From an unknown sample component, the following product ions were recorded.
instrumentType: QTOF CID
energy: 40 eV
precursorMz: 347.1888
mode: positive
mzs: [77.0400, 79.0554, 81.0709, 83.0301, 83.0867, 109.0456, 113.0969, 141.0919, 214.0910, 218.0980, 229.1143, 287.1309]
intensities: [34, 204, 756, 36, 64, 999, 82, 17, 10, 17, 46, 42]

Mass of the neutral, [M+H]+ basis: 347.1888 - 1.0073 = 346.1815 Da
10 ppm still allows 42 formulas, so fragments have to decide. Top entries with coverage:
C15H24F2N4O3 -0.4 ppm, 99%
C9H25F2N8O2P +2.6 ppm, 100%
C18H23FN4O2 +2.9 ppm, 100%
Rather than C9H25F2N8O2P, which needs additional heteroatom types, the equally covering C18H23FN4O2 is selected (+2.9 ppm, RDBE 9).
Taking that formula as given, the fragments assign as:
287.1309 C15H16FN4O+, loss of C3H8O
113.0969 C7H13O+, loss of C11H11FN4O
109.0456 C7H6F+, loss of C11H18N4O2; fluorobenzyl
83.0867 C6H11+, loss of C12H13FN4O2
81.0709 C6H9+, loss of C12H15FN4O2
Q: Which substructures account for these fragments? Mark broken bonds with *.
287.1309 *C1(C(=O)Nc2nnn(Cc3ccccc3F)c2C)CCC1
113.0969 *C1(CCOC)CCC1
109.0456 *Cc1ccccc1F
83.0867 *CCC1(*)CCC1
Here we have N-{1-[(2-fluorophenyl)methyl]-5-methyl-1H-1,2,3-triazol-4-yl}-1-(2-methoxyethyl)cyclobutane-1-carboxamide, C18H23FN4O2, whose SMILES is COCCC1(C(=O)Nc2nnn(Cc3ccccc3F)c2C)CCC1.
